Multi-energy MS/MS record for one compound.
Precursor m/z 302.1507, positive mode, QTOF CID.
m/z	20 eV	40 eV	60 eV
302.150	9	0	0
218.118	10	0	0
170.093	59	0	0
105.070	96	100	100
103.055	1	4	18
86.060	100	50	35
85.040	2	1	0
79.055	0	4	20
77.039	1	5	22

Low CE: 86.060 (C4H8NO+) most intense. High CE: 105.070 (C8H9+) most intense.
What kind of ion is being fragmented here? [M+H]+. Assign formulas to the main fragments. 218.118 C13H16NO2+; 170.093 C7H12N3O2+; 105.070 C8H9+; 103.055 C8H7+; 86.060 C4H8NO+; 79.055 C6H7+; 77.039 C6H5+. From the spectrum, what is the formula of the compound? C16H19N3O3. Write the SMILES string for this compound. Cc1cccc(CC(=O)N2CCOCC2c2nc(C)no2)c1. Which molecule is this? 1-[3-(3-methyl-1,2,4-oxadiazol-5-yl)morpholin-4-yl]-2-(3-methylphenyl)ethan-1-one.
